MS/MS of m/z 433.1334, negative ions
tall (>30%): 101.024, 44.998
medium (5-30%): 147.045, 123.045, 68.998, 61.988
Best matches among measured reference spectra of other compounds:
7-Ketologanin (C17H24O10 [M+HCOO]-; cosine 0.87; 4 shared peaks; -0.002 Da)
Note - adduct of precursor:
[M+HCOO]-
Formulas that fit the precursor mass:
C19H26F2O2S2 (+2.5 ppm), C18H23ClF2N2O3 (-3.4 ppm), C17H24O10 (-4.5 ppm), C10H23F2N8O2PS (-4.7 ppm); 64 CHNOPSFCl formulas within 5 ppm
Formula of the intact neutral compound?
C17H24O10
Which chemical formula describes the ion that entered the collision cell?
C18H25O12-
Top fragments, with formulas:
101.024 C4H5O3-, 68.998 C3HO2-, 44.998 CHO2-
Which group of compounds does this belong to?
Prenol lipids / Terpene glycosides
Natural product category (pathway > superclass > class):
Terpenoids > Monoterpenoids > Iridoids monoterpenoids
Give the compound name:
Geniposide
Translate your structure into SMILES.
COC(=O)C1=COC(OC2OC(CO)C(O)C(O)C2O)C2C(CO)=CCC12
Reported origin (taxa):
Gardenia jasminoides, Rehmannia glutinosa and 7 more
Instrument:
Orbitrap ID-X
CE:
60% (normalized)
